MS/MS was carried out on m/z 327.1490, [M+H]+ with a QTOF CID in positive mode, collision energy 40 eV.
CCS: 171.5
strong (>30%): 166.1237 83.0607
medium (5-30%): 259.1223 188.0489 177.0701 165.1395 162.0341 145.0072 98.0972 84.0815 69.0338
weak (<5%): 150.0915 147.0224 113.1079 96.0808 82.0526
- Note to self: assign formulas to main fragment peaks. 188.0489 C6H10N3O2S+, 166.1237 C10H16NO+, 83.0607 C4H7N2+
- The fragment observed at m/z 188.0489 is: C6H10N3O2S+
- Top-ranked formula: C14H22N4O3S
- What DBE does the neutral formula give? 6
- What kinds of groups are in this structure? amide; sulfonamide; piperazine; imidazole
- Can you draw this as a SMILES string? Cn1cnc(S(=O)(=O)N2CCN(C(=O)C3CC3)CC2(C)C)c1
